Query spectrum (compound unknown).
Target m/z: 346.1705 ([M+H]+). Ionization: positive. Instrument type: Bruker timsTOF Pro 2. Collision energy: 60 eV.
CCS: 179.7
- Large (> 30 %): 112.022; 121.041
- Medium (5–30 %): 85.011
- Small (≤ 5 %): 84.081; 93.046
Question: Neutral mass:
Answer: 345.1623
Question: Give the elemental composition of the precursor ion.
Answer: C17H24N5OS+
Question: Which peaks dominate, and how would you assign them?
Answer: 121.041 C6H5N2O+, 112.022 C5H6NS+, 93.046 C5H5N2+, 84.081 C5H10N+
Question: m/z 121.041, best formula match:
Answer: C6H5N2O+
Question: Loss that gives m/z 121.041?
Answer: C11H19N3S
Question: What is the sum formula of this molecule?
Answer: C17H23N5OS
Question: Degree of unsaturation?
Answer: 9
Question: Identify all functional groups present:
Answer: tertiary amine; urea; pyridine; pyrrolidine; thiazole
Question: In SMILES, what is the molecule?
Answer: Cc1ncsc1CN(C)CC1CCN(C(=O)Nc2ccncc2)C1
